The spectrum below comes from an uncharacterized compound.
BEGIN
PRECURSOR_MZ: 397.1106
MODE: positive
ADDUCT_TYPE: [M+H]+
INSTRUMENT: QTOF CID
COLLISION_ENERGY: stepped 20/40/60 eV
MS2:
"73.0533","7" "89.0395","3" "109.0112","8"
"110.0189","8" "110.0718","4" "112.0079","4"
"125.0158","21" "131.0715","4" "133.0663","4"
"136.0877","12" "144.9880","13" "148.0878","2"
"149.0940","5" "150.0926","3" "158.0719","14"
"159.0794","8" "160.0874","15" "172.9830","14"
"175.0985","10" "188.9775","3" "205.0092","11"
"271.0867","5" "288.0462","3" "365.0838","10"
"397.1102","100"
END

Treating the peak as [M+H]+ leaves a neutral of 397.1106 - 1.0073 = 396.1033 Da.
Formula: C17H21ClN4O3S, +2.6 ppm, RDBE 9 (one of 199 candidates at 10 ppm).
Annotated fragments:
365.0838 C16H18ClN4O2S+, loss of methanol (CH4O)
175.0985 C9H11N4+, loss of C8H11ClO3S
172.9830 C7H6ClOS+, loss of C10H16N4O2
160.0874 C9H10N3+, loss of C8H12ClNO3S
158.0719 C9H8N3+, loss of C8H14ClNO3S
144.9880 C6H6ClS+, loss of C11H16N4O3
136.0877 C7H10N3+, loss of C10H12ClNO3S
125.0158 C7H6Cl+, loss of C10H16N4O3S; chlorobenzyl
109.0112 C6H5S+, loss of C11H17ClN4O3
ID: COC1CC(c2nc(C3CC3)n[nH]2)N(S(=O)(=O)c2c(C)cccc2Cl)C1  FORMULA: C17H21ClN4O3S
